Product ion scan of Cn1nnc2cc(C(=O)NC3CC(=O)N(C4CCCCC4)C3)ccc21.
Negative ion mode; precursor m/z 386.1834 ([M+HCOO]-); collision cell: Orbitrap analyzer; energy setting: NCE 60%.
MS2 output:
m/z (Th)   Relative
41.998     61
44.998     100
90.034     7
92.050     4
102.034    2
115.030    4
117.045    5
118.041    2
147.056    3
175.062    8
